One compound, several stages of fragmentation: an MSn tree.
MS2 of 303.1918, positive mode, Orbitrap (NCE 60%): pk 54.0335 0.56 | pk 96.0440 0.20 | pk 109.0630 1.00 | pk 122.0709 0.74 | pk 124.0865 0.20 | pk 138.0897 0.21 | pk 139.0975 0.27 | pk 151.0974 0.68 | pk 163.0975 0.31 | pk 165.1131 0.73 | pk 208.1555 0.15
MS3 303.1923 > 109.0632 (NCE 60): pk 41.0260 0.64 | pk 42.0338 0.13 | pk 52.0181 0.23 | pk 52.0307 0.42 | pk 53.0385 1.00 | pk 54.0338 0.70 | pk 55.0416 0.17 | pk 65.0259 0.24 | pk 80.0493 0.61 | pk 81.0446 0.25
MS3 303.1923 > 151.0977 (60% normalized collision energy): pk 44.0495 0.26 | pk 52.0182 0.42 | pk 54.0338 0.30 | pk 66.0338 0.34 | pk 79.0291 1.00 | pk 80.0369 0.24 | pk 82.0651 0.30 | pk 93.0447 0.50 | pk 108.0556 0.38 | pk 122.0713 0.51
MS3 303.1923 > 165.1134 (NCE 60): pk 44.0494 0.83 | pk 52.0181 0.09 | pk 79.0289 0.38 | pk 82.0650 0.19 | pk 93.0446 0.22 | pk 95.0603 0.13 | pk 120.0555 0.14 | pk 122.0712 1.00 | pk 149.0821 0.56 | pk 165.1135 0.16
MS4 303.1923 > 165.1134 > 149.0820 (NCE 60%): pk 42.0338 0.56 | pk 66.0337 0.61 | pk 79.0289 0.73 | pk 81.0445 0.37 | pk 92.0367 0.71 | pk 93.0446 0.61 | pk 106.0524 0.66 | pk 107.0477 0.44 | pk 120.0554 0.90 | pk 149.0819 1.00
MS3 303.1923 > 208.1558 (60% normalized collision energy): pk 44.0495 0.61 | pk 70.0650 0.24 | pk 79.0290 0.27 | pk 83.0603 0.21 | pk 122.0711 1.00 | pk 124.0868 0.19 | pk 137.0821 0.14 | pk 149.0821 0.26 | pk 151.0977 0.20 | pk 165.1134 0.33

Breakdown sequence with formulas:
C15H23N6O+ -(C10H16N3O)-> C5H7N3+
C15H23N6O+ -(C8H12N2O)-> C7H11N4+
C15H23N6O+ -(C7H10N2O)-> C8H13N4+ -(CH4)-> C7H9N4+
C15H23N6O+ -(C5H5NO)-> C10H18N5+
Which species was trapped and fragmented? [M+H]+. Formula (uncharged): C15H22N6O. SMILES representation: Cc1oncc1CN1CCN(c2ccc(N(C)C)nn2)CC1.
